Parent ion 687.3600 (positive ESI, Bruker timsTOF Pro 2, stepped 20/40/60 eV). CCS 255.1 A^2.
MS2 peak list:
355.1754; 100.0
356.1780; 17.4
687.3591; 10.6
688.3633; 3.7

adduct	[2M+Na]+
formula	C17H24N4O3
precursor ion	C34H48N8NaO6+
